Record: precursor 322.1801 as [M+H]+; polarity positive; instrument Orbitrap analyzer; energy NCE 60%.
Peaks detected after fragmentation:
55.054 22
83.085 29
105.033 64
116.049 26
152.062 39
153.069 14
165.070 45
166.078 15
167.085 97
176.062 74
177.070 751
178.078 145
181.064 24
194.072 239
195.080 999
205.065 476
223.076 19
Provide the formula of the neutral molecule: C21H23NO2. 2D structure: O=C1c2ccccc2C(O)(Cc2ccccc2)N1C1CCCCC1.
